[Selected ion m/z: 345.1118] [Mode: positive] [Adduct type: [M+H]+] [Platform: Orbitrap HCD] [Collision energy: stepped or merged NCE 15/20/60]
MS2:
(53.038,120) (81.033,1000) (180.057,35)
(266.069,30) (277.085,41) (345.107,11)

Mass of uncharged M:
344.1040
Elemental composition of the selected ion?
C17H18ClN4O2+
Determine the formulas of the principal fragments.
277.085 C13H14ClN4O+; 81.033 C5H5O+; 53.038 C4H5+
The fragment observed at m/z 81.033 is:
C5H5O+
What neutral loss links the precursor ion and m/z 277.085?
C4H4O
Formula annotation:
C17H17ClN4O2
Double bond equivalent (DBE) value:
11
Groups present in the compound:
amide, benzene ring, furan, aryl chloride
Top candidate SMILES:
CCCc1c(C(=O)NCc2ccco2)nnn1-c1ccc(Cl)cc1
